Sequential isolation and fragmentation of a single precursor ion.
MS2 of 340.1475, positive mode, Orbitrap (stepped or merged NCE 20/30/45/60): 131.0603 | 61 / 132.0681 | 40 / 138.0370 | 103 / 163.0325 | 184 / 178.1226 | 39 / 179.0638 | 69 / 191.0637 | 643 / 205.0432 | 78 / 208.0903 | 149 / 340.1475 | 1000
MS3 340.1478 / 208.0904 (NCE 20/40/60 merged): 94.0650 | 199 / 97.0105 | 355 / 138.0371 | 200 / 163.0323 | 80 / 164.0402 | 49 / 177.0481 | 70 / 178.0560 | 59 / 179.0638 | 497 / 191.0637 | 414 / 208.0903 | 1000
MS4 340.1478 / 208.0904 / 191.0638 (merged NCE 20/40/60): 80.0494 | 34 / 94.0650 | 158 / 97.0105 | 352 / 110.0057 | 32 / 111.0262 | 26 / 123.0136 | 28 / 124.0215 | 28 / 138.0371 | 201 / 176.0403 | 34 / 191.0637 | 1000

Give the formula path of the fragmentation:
C19H22N3OS+, minus C9H8O gives C10H14N3S+, minus H3N gives C10H11N2S+
1. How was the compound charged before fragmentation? [M+H]+
2. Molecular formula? C19H21N3OS
3. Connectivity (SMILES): N(CCc1nc(-c2cccs2)cn1C)C(=O)CCc1ccccc1
